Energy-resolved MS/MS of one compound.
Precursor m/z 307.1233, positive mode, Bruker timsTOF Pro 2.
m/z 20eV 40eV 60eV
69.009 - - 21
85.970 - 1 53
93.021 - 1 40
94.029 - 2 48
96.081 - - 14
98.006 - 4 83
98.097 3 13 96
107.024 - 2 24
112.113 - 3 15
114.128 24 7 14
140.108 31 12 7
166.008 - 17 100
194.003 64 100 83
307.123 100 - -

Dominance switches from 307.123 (C14H19N4O2S+) to 166.008 (C6H4N3OS+) across the collision energy range.
Q: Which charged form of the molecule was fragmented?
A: [M+H]+
Q: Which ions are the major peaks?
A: 194.003 C7H4N3O2S+, 166.008 C6H4N3OS+, 140.108 C8H14NO+, 114.128 C7H16N+, 112.113 C7H14N+, 98.097 C6H12N+, 96.081 C6H10N+, 94.029 C5H4NO+
Q: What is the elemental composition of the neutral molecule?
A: C14H18N4O2S
Q: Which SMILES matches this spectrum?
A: c1(-c2nnc(NC(=O)N3CCC(C)C(C)C3)s2)ccco1
